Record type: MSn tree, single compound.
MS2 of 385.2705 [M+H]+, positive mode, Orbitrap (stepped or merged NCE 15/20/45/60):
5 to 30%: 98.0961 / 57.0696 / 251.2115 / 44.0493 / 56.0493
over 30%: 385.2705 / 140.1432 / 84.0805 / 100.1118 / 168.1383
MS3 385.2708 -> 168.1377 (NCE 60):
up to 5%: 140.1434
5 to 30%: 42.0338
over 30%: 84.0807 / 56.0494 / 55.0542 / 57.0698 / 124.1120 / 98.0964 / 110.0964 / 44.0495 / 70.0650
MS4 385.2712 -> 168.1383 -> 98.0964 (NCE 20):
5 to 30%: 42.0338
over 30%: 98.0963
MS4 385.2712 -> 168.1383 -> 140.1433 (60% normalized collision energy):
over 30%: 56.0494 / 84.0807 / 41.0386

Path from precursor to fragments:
C21H33N6O+ -(C11H15N5)-> C10H18NO+ -(C4H6O)-> C6H12N+
C21H33N6O+ -(C11H15N5)-> C10H18NO+ -(CO)-> C9H18N+
Q: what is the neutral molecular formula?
C21H32N6O
Which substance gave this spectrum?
N-[2-cyclopropyl-2-({pyrrolo[2,1-f][1,2,4]triazin-4-yl}amino)ethyl]-1-(2-methylpropyl)piperidine-3-carboxamide
Tentative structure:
c1ccc2c(NC(CNC(=O)C3CCCN(CC(C)C)C3)C3CC3)ncnn12
